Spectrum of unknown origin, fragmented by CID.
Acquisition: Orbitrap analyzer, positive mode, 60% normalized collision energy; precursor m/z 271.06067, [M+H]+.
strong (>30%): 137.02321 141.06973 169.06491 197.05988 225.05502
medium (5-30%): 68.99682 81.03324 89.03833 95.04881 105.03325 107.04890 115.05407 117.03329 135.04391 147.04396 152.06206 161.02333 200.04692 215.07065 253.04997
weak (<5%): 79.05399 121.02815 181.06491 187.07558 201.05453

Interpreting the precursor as [M+H]+ gives M = 271.06067 - 1.0073, i.e. 270.0534 Da.
The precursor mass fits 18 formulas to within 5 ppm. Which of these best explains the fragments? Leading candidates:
C15H10O5 +2.1 ppm, 100%
C12H11FO6 -2.1 ppm, 76%
C13H12F2O2S +2.9 ppm, 88%
Scoring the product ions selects C15H10O5 (mass error +2.1 ppm, RDBE 11).
Interpreting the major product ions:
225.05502 C14H9O3+, loss of CH2O2
215.07065 C13H11O3+, loss of C2O2
197.05988 C13H9O2+, loss of C2H2O3
137.02321 C7H5O3+, loss of C8H6O2
105.03325 C7H5O+, loss of C8H6O4; benzoyl
89.03833 C7H5+, loss of C8H6O5
81.03324 C5H5O+, loss of C10H6O4
Assign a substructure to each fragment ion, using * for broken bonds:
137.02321 *Oc1cc(O)ccc1C(*)=O
Identified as Sulfuretin (C15H10O5); SMILES: O=C1C(=Cc2ccc(O)c(O)c2)Oc2cc(O)ccc21
Class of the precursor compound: Phenylpropanoids and polyketides > Aurone flavonoids
